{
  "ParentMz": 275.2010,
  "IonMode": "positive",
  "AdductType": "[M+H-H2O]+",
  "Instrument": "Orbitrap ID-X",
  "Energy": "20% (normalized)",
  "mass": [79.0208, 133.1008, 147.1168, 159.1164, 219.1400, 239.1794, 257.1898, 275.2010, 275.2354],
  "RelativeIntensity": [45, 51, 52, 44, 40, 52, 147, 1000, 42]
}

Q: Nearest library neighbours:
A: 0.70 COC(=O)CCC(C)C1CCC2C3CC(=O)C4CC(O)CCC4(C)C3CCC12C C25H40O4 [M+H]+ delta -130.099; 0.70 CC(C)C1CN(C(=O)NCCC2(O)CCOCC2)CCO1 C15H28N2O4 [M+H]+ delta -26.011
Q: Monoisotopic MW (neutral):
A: 292.2038
Q: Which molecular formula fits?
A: C18H28O3
